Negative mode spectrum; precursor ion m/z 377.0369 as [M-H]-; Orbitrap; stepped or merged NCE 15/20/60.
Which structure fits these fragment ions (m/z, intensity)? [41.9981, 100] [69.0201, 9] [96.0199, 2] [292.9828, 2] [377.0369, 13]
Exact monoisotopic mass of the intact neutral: 378.0440
Formula: C14H15BrN6O2
Determine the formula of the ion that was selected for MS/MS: C14H14BrN6O2-
Resolved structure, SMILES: CC(C)C(Oc1ccc(Br)cc1)c1noc(Cn2cnnn2)n1
